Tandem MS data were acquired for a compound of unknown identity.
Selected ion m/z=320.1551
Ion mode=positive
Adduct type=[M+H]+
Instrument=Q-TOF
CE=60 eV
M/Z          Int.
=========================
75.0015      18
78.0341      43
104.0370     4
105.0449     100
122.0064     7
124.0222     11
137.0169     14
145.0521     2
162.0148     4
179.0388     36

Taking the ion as [M+H]+, the neutral mass is 320.1551 - 1.0073 = 319.1478 Da.
Candidates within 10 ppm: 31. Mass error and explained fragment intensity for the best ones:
C12H22FN5O2S 0.0 ppm, 85%
C13H26N3O2PS -1.6 ppm, 85%
C15H21N5OS +3.6 ppm, 98%
C13H23FN3O3P +5.4 ppm, 84%
C12H19F2N5O3 +7.0 ppm, 78%
Since C15H21N5OS explains more fragment intensity than any rival, it was chosen (+3.6 ppm, RDBE 8).
Proposed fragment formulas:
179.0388 C7H7N4S+, loss of C8H15NO
78.0341 C5H4N+, loss of C10H18N4OS
Substructure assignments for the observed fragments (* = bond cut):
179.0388 *Nc1nnc(-c2ccccn2)s1
78.0341 *c1ccccn1
This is 3-(3-ethylpentan-3-yl)-1-[5-(pyridin-2-yl)-1,3,4-thiadiazol-2-yl]urea (C15H21N5OS): CCC(CC)(CC)NC(=O)Nc1nnc(-c2ccccn2)s1
